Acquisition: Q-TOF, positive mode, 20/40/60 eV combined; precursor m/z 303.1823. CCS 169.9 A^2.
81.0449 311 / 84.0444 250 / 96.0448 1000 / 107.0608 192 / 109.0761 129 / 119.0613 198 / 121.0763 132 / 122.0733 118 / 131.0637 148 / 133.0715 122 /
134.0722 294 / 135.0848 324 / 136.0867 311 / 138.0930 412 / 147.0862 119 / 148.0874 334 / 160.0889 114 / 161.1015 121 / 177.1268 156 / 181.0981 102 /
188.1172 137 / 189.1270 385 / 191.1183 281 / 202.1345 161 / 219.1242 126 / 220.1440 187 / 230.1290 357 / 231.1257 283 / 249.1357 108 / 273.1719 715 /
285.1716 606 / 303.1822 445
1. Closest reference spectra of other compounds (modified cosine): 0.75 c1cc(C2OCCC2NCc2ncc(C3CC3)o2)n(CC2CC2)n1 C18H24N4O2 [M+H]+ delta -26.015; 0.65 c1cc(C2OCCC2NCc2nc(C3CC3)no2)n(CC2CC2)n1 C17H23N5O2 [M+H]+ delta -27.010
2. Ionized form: [M+H]+
3. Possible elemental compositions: C16H22N4O2 (+2.5 ppm), C13H26ClF3N2 (+4.5 ppm), C10H24F2N4O4 (-5.1 ppm), C11H22F4N4O (+6.8 ppm); 16 CHNOPSFCl formulas within 10 ppm
4. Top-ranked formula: C16H22N4O2
5. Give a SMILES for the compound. Cc1cnc(CNC2CCOC2c2ccnn2CC2CC2)o1
